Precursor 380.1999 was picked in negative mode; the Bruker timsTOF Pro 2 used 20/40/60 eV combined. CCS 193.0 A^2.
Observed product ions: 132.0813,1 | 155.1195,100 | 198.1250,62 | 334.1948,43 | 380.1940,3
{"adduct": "[M+HCOO]-", "formula": "C18H26FN3O2", "fragments": "334.1948 C18H25FN3O2-; 198.1250 C9H16N3O2-; 155.1195 C8H15N2O-", "neutral_losses": "CH2O2 (formic acid from the adduct) to 334.1948", "groups": "amide, urea, benzene ring, aryl fluoride", "smiles": "CC(Cc1ccccc1F)NC(=O)NCCNC(=O)C1CCCC1"}
